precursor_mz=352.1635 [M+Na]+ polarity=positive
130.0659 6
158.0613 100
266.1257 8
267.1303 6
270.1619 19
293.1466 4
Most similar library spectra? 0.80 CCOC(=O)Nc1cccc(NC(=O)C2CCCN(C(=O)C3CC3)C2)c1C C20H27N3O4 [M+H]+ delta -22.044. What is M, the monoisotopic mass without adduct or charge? 329.1739. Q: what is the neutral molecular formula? C18H23N3O3. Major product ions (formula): 270.1619 C16H20N3O+, 266.1257 C14H17N3NaO+, 158.0613 C10H8NO+. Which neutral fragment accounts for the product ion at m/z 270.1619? C2H3NaO2. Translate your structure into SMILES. C(C(=O)O)C(C)N1CCN(C(=O)c2cn(C)c3ccccc23)CC1. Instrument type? Bruker timsTOF Pro 2. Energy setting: 40 eV. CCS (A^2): 178.8.
